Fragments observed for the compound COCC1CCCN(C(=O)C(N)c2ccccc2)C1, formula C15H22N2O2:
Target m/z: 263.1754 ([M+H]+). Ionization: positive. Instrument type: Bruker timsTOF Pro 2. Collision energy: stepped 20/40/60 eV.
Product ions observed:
77.038   3; 79.054   11; 91.054   55; 96.081   7; 98.096   4
106.065   34; 128.107   8; 130.123   14; 134.097   18; 218.154   100
246.150   6; 263.176   4
Ion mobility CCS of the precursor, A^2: 159.0
